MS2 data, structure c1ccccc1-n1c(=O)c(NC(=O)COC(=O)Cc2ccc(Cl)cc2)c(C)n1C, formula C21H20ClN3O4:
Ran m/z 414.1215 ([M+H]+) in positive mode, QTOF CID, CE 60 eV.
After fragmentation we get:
mz,intensity,formula
83.0605,12,C4H7N2+
104.0497,16,
109.0399,24,C5H5N2O+
123.0557,37,
125.0157,100,C7H6Cl+
147.0923,25,C9H11N2+
214.0982,22,C12H12N3O+
Collision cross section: 190.1
